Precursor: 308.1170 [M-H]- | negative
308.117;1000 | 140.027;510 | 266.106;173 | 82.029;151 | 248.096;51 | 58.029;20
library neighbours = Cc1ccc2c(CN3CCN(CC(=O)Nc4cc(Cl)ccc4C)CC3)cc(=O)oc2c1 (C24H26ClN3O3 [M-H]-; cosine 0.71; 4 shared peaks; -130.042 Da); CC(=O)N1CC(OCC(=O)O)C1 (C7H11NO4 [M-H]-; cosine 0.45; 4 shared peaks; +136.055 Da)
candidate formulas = C15H20ClN3O2 (-0.4 ppm), C8H20ClN9S (-2.6 ppm), C11H21FN3O4P (-3.5 ppm); 15 CHNOPSFCl formulas within 5 ppm
formula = C15H20ClN3O2
precursor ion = C15H19ClN3O2-
fragments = 266.106 C13H17ClN3O-; 248.096 C13H15ClN3-; 140.027 C7H7ClN-; 82.029 C4H4NO-
name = 2-(4-acetylpiperazin-1-yl)-N-(5-chloro-2-methylphenyl)acetamide
smiles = CC(=O)N1CCN(CC(=O)Nc2cc(Cl)ccc2C)CC1
instrument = Orbitrap ID-X, MSn scans merged into one pseudo-MS2
collision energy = merged NCE 20/40/45/60
